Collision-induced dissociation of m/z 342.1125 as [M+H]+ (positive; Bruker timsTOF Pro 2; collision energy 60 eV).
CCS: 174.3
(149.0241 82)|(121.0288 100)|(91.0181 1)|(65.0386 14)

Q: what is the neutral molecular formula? C14H19N3O5S
Give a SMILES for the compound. C1Oc2ccc(C(=O)N3CCN(S(=O)(=O)N(C)C)CC3)cc2O1
